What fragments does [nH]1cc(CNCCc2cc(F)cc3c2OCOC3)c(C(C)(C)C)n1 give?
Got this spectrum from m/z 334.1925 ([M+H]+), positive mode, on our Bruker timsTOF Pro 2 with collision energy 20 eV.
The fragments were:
m/z        INTENSITY  Annotation
334.1921   2          C18H25FN3O2+
198.0931   6          C10H13FNO2+
168.0824   7          C9H11FNO+
137.1077   100        C8H13N2+
122.0844   2          C7H10N2+
